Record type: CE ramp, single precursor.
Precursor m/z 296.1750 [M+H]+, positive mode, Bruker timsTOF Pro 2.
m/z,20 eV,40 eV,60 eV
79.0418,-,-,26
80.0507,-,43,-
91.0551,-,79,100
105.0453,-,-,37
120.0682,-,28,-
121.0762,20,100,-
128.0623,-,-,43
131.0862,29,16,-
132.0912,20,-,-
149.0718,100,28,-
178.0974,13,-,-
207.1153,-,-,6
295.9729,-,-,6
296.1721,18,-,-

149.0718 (C8H9N2O+) is most intense at low collision energy but is overtaken by 91.0551 (C7H7+) at high collision energy.
- Annotate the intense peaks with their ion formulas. 178.0974 C9H12N3O+; 149.0718 C8H9N2O+; 131.0862 C10H11+; 128.0623 C10H8+; 121.0762 C7H9N2+; 120.0682 C7H8N2+; 105.0453 C6H5N2+; 91.0551 C7H7+
- Formula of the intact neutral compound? C18H21N3O
- Annotation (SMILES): Cn1ncc(C(=O)NCC2CC2c2ccccc2)c1C1CC1
